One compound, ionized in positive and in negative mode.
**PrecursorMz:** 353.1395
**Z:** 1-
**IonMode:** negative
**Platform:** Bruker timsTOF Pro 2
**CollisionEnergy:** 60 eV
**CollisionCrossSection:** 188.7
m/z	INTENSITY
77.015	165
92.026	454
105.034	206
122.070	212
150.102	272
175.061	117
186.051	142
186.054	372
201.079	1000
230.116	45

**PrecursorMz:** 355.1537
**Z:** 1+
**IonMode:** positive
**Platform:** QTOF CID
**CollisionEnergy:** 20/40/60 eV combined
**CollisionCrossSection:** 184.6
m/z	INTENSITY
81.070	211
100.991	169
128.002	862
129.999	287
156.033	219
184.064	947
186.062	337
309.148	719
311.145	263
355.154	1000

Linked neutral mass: 354.1468 from 353.1395 as [M-H]-, 354.1464 from 355.1537 as [M+H]+
FORMULA: C16H23ClN4O3
FRAGMENTS: from the [M-H]- precursor, 175.061 C8H7N4O-, 122.070 C6H8N3-, 105.034 C7H5O-, 77.015 C4HN2-
SMILES: CCN(CC)c1ncc(Cl)c(C(=O)NC2(C(=O)O)CCCCC2)n1
